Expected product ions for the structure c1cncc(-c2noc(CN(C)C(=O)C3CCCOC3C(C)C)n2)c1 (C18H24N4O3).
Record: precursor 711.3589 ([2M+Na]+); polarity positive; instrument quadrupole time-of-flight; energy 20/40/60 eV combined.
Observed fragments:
Peak m/z:
30.0486, 74.9864, 367.1747
I:
3, 3, 100
